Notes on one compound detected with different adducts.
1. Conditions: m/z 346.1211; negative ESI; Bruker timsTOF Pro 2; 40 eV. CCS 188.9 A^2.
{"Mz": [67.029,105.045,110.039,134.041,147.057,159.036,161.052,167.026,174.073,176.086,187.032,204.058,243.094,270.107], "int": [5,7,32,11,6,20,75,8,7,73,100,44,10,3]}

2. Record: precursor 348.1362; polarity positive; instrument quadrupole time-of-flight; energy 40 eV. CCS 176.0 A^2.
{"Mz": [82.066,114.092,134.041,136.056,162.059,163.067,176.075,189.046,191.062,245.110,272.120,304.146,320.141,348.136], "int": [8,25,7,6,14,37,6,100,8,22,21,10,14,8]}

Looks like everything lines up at 347.1284 from 346.1211 as [M-H]-, 347.1289 from 348.1362 as [M+H]+ neutral.
{"formula": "C17H18FN3O4", "fragments": "from the [M+H]+ precursor, 320.141 C16H19FN3O3+, 272.120 C15H15FN3O+, 189.046 C10H6FN2O+, 163.067 C9H8FN2+, 114.092 C6H12NO+", "smiles": "COCC1(C(=O)O)CCCN1C(=O)c1cncn1-c1ccc(F)cc1"}
